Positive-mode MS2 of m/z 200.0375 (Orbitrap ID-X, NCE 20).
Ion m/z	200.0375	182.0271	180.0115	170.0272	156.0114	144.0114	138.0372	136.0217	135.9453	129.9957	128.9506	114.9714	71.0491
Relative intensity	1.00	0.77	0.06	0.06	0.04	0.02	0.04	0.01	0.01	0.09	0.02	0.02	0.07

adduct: [M+H]+
candidate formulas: C8H9NO3S (-0.5 ppm), C6H11F2NS2 (+0.6 ppm), C6H3F2N5O (-1.7 ppm); 5 CHNOPSFCl formulas within 5 ppm
formula: C8H9NO3S
fragments: 182.0271 C8H8NO2S+; 170.0272 C7H8NO2S+; 156.0114 C6H6NO2S+; 138.0372 C7H8NS+; 129.9957 C4H4NO2S+; 71.0491 C4H7O+
name: 2-(oxolan-2-yl)-1,3-thiazole-5-carboxylic acid
smiles: O=C(O)c1cnc(C2CCCO2)s1
